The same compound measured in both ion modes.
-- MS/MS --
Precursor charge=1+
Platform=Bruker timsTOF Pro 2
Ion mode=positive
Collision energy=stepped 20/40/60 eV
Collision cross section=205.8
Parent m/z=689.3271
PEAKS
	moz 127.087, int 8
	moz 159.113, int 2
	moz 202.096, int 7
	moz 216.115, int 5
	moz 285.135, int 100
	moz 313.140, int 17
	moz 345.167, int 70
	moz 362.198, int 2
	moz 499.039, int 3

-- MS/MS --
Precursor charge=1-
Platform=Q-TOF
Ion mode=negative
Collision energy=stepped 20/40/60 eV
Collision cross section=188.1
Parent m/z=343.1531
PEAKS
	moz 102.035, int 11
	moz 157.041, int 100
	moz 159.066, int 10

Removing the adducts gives 344.1599 from 689.3271 as [2M+H]+, 344.1604 from 343.1531 as [M-H]-.
Formula	C16H20N6O3
Fragments	from the [2M+H]+ precursor, 345.167 C16H21N6O3+, 127.087 C6H11N2O+
Name	1-(2-methoxyethyl)-4-{2-[4-(1H-1,2,3,4-tetrazol-1-yl)phenyl]acetyl}piperazin-2-one
Smiles	c1cc(-n2cnnn2)ccc1CC(=O)N1CCN(CCOC)C(=O)C1
